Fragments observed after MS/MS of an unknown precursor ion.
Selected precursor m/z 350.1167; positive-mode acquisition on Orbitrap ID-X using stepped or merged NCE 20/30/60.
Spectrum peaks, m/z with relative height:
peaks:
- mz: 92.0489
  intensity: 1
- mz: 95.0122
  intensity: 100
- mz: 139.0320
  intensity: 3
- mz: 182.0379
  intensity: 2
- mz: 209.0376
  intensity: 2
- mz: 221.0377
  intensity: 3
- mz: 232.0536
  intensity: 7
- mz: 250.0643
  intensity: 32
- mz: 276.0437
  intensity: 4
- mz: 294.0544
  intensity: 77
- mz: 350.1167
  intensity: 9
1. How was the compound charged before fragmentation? [M+H]+
2. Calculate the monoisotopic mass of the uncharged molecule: 349.1096
3. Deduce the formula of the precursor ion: C16H20N3O4S+
4. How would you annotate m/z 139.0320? C6H7N2S+
5. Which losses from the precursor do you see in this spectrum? C4H8 (butene) to 294.0544; C5H8O2 (C5H8O2 (Boc group as isobutene + CO2)) to 250.0643
6. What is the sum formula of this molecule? C16H19N3O4S
7. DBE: 9
8. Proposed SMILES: CC(C)(C)OC(=O)N1CCc2nc(NC(=O)c3ccoc3)sc2C1
